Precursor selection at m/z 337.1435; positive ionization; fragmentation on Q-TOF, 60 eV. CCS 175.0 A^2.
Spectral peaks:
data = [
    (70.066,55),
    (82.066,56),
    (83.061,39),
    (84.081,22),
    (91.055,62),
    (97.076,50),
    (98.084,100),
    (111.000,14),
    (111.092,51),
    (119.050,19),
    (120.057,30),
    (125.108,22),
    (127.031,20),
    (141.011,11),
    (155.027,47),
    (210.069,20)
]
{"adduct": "[M+H]+", "fragments": "155.027 C8H8ClO+; 111.092 C6H11N2+; 98.084 C5H10N2+; 97.076 C5H9N2+; 91.055 C7H7+; 83.061 C4H7N2+; 82.066 C5H8N+; 70.066 C4H8N+", "formula": "C16H21ClN4O2", "rdbe": "8", "smiles": "C1CN(CCOc2ccccc2Cl)CCN1Cc1nnc(C)o1"}
